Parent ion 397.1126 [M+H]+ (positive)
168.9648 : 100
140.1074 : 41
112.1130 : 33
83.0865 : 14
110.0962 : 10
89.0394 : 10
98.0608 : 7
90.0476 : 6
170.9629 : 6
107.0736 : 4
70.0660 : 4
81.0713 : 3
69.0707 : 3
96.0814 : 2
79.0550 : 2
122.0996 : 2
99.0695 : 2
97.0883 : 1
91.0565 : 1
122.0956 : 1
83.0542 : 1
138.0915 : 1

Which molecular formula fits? C18H25BrN2O3
Elemental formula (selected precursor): C18H26BrN2O3+
Molecular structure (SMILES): CC1CC(C(=O)N(CCC(=O)O)Cc2cccc(Br)c2)CCN1C
Which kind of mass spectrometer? Bruker timsTOF Pro 2
Collision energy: 60 eV
Collision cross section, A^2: 183.8
